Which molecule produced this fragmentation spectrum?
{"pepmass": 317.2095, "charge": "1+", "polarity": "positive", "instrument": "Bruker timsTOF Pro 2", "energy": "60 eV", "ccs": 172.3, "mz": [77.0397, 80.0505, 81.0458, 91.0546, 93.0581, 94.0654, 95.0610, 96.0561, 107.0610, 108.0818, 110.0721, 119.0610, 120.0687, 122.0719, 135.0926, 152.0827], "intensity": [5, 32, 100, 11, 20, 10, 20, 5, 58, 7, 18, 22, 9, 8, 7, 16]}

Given [M+H]+, one obtains M = 317.2095 - 1.0073 = 316.2022 Da.
Q: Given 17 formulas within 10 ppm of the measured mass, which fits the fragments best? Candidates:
C13H25FN6O2 -0.2 ppm, 94%
C14H29N4O2P -1.9 ppm, 94%
C16H24N6O +3.4 ppm, 100%
On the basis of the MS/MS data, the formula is C16H24N6O (+3.4 ppm; 8 rings and double bonds).
Working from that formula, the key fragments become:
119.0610 C7H7N2+, loss of C9H18N4O
110.0721 C5H8N3+, loss of C11H17N3O
107.0610 C6H7N2+, loss of C10H18N4O
95.0610 C5H7N2+, loss of C11H18N4O
93.0581 C6H7N+, loss of C10H18N5O
81.0458 C4H5N2+, loss of C12H20N4O
80.0505 C5H6N+, loss of C11H19N5O
Final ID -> CN(Cc1ccnn1CC1CC1)CC1OCCC1c1ncn[nH]1 | C16H24N6O
